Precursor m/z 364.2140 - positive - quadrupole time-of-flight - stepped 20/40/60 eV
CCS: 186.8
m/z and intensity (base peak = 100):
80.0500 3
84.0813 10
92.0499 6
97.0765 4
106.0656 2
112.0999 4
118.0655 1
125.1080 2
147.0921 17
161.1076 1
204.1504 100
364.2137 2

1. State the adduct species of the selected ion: [M+H]+
2. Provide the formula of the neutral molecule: C21H25N5O
3. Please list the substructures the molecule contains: tertiary amine, benzene ring, pyridine, piperazine
4. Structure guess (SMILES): Cc1ccc(-c2noc(C(C)N3CCN(Cc4ccncc4)CC3)n2)cc1
